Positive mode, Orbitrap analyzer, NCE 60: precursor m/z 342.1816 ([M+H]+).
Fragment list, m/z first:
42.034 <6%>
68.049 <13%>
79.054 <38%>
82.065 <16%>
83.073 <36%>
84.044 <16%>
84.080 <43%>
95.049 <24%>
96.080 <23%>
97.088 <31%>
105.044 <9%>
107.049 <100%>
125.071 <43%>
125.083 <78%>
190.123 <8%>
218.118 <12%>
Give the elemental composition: C19H23N3O3
Which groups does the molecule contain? amide; benzene ring; piperidine; pyrimidine
Putative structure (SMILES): Cc1cc(OC2CCCN(C(=O)COc3ccccc3)C2)nc(C)n1
